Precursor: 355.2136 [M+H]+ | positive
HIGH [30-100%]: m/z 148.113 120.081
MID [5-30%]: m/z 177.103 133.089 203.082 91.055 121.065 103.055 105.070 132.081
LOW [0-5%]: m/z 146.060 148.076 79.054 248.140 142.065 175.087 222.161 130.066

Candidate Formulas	C20H26N4O2 (+2.1 ppm), C12H30N6O4S (+3.9 ppm), C17H30N4O2S (-7.4 ppm); 39 CHNOPSFCl formulas within 10 ppm
Formula	C20H26N4O2
Fragments	203.082 C11H11N2O2+, 177.103 C10H13N2O+, 148.113 C10H14N+, 133.089 C9H11N+, 120.081 C8H10N+, 105.070 C8H9+, 103.055 C8H7+, 91.055 C7H7+
Name	2-[(benzylcarbamoyl)amino]-N-[2-(dimethylamino)-1-phenylethyl]acetamide
Smiles	C(CN(C)C)(NC(=O)CNC(=O)NCc1ccccc1)c1ccccc1
Instrument	Bruker timsTOF Pro 2
Collision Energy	40 eV
Ccs	185.4
